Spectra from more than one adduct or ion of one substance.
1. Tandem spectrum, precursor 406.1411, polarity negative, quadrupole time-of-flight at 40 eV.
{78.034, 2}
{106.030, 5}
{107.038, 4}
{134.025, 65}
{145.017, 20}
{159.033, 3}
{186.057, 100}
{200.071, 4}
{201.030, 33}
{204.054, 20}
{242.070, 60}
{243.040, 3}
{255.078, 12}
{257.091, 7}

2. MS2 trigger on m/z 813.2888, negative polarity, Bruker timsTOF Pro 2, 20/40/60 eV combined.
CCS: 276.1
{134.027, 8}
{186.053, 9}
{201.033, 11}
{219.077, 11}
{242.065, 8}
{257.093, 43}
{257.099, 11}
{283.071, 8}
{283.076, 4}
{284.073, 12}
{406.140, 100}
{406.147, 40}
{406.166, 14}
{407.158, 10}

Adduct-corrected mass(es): 407.1484 from 406.1411 as [M-H]-; 407.1480 from 813.2888 as [2M-H]-.
1. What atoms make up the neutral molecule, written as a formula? C22H21N3O5
2. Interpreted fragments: from the [M-H]- precursor, 204.054 C10H8N2O3-; 201.030 C10H5N2O3-; 186.057 C11H8NO2-; 145.017 C8H3NO2-; 134.025 C7H4NO2-
3. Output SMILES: C=CCN1C(=O)c2ccc(C(=O)N(C)CC(=O)Nc3ccc(OC)cc3)cc2C1=O
